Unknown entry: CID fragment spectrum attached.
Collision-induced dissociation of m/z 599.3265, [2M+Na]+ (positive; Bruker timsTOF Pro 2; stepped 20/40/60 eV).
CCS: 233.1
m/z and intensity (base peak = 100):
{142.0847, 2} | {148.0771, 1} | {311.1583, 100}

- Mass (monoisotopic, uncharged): 288.1685
- Label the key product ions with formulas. 311.1583 C13H24N2NaO5+
- Ion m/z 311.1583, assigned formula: C13H24N2NaO5+
- Which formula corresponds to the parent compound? C13H24N2O5
- Report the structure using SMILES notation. COCC(COC)NC(=O)N1CCC(C)C(C(=O)O)C1
